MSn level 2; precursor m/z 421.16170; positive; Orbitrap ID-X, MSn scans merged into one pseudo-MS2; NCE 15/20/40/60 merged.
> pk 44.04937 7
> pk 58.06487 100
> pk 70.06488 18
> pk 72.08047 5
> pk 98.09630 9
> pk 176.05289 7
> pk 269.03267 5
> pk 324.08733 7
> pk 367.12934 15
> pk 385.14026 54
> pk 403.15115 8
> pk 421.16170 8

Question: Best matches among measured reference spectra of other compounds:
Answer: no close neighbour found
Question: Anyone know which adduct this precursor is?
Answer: [M+H]+
Question: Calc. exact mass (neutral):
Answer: 420.1541
Question: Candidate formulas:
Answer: C21H28N2O3S2 (+0.7 ppm), C24H24F4S (+2.2 ppm), C11H26FN6O8P (+2.5 ppm), C14H22F6N6S (+3.2 ppm); 95 CHNOPSFCl formulas within 5 ppm
Question: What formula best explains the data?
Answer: C21H28N2O3S2
Question: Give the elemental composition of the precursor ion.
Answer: C21H29N2O3S2+
Question: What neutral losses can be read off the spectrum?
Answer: H2O (water) to 403.15115, H4O2 (two waters) to 385.14026
Question: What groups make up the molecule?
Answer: ketone, alcohol, tertiary amine, piperidine, thiophene
Question: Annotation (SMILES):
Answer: c1(C(=O)c2sccc2C2(O)CCN(C)CC2)sccc1C1(O)CCN(C)CC1
